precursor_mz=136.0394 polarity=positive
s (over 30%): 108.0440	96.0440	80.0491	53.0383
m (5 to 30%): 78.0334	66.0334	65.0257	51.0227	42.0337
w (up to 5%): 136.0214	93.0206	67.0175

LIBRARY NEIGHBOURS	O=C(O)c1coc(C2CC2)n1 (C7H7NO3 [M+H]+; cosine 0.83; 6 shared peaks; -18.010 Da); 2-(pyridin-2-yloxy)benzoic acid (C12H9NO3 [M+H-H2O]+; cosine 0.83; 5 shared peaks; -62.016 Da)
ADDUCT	[M+H-H2O]+
FORMULA	C7H7NO3
PRECURSOR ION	C7H6NO2+
FRAGMENTS	108.0440 C6H6NO+, 96.0440 C5H6NO+, 80.0491 C5H6N+, 78.0334 C5H4N+, 65.0257 C4H3N+
SMILES	Cn1cccc(C(=O)O)c1=O
NAME	1-methyl-2-oxo-1,2-dihydropyridine-3-carboxylic acid
INSTRUMENT	Orbitrap ID-X
COLLISION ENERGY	45% (normalized)
